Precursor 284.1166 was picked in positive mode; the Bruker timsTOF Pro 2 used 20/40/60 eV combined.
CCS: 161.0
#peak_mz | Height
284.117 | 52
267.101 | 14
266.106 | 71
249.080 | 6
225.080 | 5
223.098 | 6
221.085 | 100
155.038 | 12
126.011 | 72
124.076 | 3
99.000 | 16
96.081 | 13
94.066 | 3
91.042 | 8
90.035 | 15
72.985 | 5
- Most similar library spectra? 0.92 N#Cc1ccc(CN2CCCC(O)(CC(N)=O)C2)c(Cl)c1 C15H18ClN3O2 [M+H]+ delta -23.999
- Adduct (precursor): [M+H]+
- Provide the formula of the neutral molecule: C13H18ClN3O2
- Major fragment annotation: 266.106 C13H17ClN3O+, 221.085 C12H14ClN2+, 126.011 C6H5ClN+, 96.081 C6H10N+, 90.035 C6H4N+
- Detected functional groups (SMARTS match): amide, alcohol, tertiary amine, pyridine, piperidine, aryl chloride
- Propose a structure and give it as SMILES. C1(O)(CC(N)=O)CCCN(Cc2ccncc2Cl)C1
